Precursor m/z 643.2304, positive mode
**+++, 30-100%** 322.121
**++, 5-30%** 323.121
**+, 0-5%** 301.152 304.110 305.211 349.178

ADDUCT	[2M+H]+
NEUTRAL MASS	321.1125
FORMULA	C15H16FN3O4
SMILES	O=C(COc1ccccc1F)NC1COCC1Oc1cn[nH]c1
INSTRUMENT	Bruker timsTOF Pro 2
COLLISION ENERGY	20 eV
CCS	237.2
